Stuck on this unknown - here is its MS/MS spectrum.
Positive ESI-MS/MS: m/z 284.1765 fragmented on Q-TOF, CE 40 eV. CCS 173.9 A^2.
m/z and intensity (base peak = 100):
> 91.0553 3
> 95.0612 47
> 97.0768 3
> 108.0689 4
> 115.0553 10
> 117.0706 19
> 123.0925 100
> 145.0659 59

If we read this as [M+H]+, the neutral should be 284.1765 - 1.0073 = 283.1692 Da.
Filtering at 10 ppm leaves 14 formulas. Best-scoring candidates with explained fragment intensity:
C14H22FN3O2 -1.3 ppm, 72%
C17H21N3O +2.7 ppm, 100%
C10H18FN9 +8.1 ppm, 76%
C14H25N3OS -9.2 ppm, 72%
Fragment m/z 145.0659 (C10H9O+) is derivable from C17H21N3O only; C10H18FN9 lacks the atoms for it.
C17H21N3O accounts for the largest share of fragment intensity and is selected (+2.7 ppm, RDBE 9).
Assigned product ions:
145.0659 C10H9O+, loss of C7H13N3
123.0925 C7H11N2+, loss of C10H11NO
117.0706 C9H9+, loss of C8H13N3O
115.0553 C9H7+, loss of C8H15N3O
95.0612 C5H7N2+, loss of C12H15NO
Matched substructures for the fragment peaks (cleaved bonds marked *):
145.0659 *C(=O)c1ccc2c(c1)CCC2
123.0925 *C(C)c1nccn1CC
117.0706 *c1ccc2c(c1)CCC2
115.0553 *c1ccc2c(c1)CCC2
Compound: CCn1ccnc1C(C)NC(=O)c1ccc2c(c1)CCC2; Formula: C17H21N3O
